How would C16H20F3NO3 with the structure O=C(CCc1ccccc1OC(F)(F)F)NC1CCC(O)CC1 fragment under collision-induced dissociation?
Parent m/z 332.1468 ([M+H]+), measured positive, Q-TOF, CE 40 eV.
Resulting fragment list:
77.0387 (7), 79.0545 (17), 81.0699 (42), 98.0970 (7), 103.0547 (11), 107.0500 (72), 109.0456 (6), 121.0653 (11), 123.0607 (7), 131.0490 (6), 146.0606 (60), 148.0764 (65), 149.0603 (100), 151.0560 (23), 174.0559 (10), 189.0534 (7)
